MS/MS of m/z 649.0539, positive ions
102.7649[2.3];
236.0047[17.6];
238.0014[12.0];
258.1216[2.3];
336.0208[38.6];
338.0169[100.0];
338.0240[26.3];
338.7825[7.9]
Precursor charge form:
[2M+Na]+
Candidate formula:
C13H16BrNO3
Write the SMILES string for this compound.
CC(C(=O)O)C(=O)N(C)C(C)c1ccccc1Br
Instrument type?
Bruker timsTOF Pro 2
Energy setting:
40 eV
CCS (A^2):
227.4
